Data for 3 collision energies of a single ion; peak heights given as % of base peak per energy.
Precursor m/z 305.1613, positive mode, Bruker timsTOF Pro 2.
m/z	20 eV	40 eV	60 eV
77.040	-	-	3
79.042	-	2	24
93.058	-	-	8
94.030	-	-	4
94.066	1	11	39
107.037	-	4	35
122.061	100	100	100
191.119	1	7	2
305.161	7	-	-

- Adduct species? [M+H]+
- So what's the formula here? C15H20N4O3
- Elucidated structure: CCc1[nH]ccc1C(=O)NC1COCC1Oc1cnn(C)c1
